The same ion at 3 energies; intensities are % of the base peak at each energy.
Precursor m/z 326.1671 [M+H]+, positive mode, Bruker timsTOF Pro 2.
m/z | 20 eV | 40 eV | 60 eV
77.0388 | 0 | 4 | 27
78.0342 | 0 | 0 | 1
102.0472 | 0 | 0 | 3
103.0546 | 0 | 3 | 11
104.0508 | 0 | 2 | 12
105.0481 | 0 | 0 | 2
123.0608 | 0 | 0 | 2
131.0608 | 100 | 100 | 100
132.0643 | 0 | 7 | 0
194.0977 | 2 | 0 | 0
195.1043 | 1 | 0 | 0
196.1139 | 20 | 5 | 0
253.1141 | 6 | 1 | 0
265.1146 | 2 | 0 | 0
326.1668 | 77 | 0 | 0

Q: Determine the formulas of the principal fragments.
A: 196.1139 C11H15FNO+; 131.0608 C8H7N2+; 103.0546 C8H7+; 77.0388 C6H5+
Q: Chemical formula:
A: C19H20FN3O
Q: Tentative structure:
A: Cc1cc(C2CN(Cc3ccc4cn[nH]c4c3)CCO2)ccc1F
